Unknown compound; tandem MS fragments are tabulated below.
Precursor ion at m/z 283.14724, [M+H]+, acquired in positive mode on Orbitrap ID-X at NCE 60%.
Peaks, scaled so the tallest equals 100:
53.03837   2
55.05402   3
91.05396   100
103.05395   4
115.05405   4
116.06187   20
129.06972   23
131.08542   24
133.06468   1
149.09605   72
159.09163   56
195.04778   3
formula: C14H22N2O2S
smiles: CC(N)CCNS(=O)(=O)c1ccc2c(c1)CCCC2
